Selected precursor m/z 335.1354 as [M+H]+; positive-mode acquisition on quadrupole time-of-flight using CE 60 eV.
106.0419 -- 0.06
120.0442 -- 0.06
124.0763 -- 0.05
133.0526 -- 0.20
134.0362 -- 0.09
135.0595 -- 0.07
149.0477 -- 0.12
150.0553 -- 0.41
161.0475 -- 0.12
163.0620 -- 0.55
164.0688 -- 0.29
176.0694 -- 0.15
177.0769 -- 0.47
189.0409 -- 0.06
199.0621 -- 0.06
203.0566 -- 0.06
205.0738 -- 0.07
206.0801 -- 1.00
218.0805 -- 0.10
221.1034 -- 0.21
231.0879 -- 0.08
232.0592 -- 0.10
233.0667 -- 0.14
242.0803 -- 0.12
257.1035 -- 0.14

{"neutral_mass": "334.1277", "formula": "C15H18N4O5", "fragments": "257.1035 C13H13N4O2+; 233.0667 C10H9N4O3+; 231.0879 C11H11N4O2+; 221.1034 C10H13N4O2+; 205.0738 C9H9N4O2+; 203.0566 C9H7N4O2+; 177.0769 C8H9N4O+; 149.0477 C6H5N4O+", "rdbe": "9", "smiles": "COC(=O)CCC(=O)Nc1nnc(-c2ccc(OC)cc2OC)[nH]1"}
